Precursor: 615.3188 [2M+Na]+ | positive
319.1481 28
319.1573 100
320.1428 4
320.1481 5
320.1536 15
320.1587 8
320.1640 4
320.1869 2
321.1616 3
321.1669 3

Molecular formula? C17H20N4O
Instrument: Bruker timsTOF Pro 2
Energy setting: 20 eV
Collision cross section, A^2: 245.6
